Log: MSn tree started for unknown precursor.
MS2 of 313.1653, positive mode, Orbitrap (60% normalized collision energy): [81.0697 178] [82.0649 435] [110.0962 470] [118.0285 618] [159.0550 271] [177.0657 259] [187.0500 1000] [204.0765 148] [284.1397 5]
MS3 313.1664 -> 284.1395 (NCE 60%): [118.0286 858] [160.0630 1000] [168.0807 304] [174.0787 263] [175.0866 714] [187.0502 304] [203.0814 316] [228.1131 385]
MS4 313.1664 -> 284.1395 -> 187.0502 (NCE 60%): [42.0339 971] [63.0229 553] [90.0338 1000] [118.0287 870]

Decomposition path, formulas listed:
C17H21N4O2+ -(CH3N)-> C16H18N3O2+ -(C6H11N)-> C10H7N2O2+
Q: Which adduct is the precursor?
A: [M+H]+
Q: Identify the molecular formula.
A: C17H20N4O2
Q: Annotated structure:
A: Cc1nc2cc(C(=O)NC3CCNC34CCC4)ccc2c(=O)[nH]1
